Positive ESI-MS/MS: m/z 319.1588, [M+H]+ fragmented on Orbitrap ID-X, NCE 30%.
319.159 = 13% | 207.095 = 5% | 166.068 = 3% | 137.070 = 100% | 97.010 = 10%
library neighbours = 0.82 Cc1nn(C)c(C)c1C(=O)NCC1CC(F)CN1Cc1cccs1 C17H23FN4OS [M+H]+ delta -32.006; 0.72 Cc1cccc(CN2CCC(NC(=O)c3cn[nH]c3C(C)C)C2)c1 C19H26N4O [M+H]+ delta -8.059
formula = C16H22N4OS
precursor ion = C16H23N4OS+
fragments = 166.068 C9H12NS+; 137.070 C7H9N2O+; 97.010 C5H5S+
groups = amide, tertiary amine, pyrrolidine, thiophene, pyrazole
smiles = Cc1nn(C)c(C)c1C(=O)NC1CCN(Cc2ccsc2)C1
